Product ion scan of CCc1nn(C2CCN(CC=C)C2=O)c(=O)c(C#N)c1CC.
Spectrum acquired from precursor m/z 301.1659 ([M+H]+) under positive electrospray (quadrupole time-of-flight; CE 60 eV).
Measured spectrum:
{77.0398, 10} C6H5+,{78.0349, 10} C5H4N+,{96.0818, 10} C6H10N+,{105.0456, 10},{110.0483, 13},{162.0672, 100} C8H8N3O+,{178.0985, 37} C9H12N3O+,{200.0829, 10} C11H10N3O+
CCS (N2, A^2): 172.2
